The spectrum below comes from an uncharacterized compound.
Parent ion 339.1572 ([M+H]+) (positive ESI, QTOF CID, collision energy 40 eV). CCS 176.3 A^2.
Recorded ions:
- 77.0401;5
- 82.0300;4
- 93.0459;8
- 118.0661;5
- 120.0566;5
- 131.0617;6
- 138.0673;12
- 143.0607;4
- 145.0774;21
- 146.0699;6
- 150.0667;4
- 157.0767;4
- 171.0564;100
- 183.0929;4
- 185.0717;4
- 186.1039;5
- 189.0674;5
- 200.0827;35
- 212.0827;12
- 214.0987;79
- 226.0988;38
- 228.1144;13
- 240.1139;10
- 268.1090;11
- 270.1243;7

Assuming [M+H]+, what neutral mass results? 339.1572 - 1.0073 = 338.1499 Da.
Only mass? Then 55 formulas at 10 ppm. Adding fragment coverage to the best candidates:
C14H19FN6O3 -1.0 ppm, 81%
C17H18N6O2 +2.4 ppm, 100%
C12H19ClN10 +4.9 ppm, 81%
The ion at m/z 82.0300 discriminates the candidates: C17H18N6O2 gives C4H4NO+, while C12H19ClN10 offers no subformula.
Best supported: C17H18N6O2, mass error +2.4 ppm, RDBE 12.
Which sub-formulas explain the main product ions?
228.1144 C13H14N3O+, loss of C4H5N3O
226.0988 C13H12N3O+, loss of C4H7N3O
214.0987 C12H12N3O+, loss of C5H7N3O
212.0827 C12H10N3O+, loss of C5H9N3O
200.0827 C11H10N3O+, loss of C6H9N3O
171.0564 C10H7N2O+, loss of C7H12N4O
145.0774 C9H9N2+, loss of C8H10N4O2
Putative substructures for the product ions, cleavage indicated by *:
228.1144 *CCN(C*)c1nccc(Oc2ccccc2)n1
226.0988 *CCN(C*)c1nccc(Oc2ccccc2)n1
171.0564 *c1nccc(Oc2ccccc2)n1
All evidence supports C17H18N6O2 with the connectivity c1ccc(Oc2ccnc(N3CCOC(Cn4ccnn4)C3)n2)cc1.
